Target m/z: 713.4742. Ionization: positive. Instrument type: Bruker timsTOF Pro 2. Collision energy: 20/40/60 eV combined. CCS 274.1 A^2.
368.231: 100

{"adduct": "[2M+Na]+", "neutral_mass": "345.2416", "formula": "C20H31N3O2", "fragments": "368.231 C20H31N3NaO2+"}
